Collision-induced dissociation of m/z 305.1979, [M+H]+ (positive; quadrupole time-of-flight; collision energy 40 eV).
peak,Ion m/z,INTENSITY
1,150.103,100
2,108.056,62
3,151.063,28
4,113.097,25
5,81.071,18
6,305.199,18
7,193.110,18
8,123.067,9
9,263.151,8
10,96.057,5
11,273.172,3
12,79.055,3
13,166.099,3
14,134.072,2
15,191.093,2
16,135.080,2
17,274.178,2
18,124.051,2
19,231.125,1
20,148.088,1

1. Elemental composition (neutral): C16H24N4O2
2. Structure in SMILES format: COC1(c2nc(-c3cn(C)nc3C(C)C)no2)CCCCC1
